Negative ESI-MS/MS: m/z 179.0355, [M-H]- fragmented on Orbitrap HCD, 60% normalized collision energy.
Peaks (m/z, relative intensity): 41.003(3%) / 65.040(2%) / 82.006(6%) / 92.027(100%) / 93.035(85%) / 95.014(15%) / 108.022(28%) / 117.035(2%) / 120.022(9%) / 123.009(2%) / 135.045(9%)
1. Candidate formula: C9H8O4
2. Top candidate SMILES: CC(=O)c1ccc(O)c(C(=O)O)c1
3. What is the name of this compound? 5-Acetylsalicylic acid
